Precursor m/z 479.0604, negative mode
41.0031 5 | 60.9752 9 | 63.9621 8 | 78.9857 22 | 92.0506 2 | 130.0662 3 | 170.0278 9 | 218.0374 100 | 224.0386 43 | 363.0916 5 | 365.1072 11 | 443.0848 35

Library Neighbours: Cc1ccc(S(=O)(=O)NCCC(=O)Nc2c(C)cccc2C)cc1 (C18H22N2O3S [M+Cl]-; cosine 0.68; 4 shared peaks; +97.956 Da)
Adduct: [M+Cl]-
Formula: C22H21ClN2O4S
Precursor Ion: C22H21Cl2N2O4S-
Fragments: 443.0848 C22H20ClN2O4S-, 224.0386 C10H10NO3S-, 218.0374 C12H9ClNO-
Smiles: CC(C(=O)Nc1cc(Cl)ccc1Oc1ccccc1)N(c1ccccc1)S(C)(=O)=O
Instrument: Orbitrap ID-X, MSn scans merged into one pseudo-MS2
Collision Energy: merged NCE 15/20/40/60
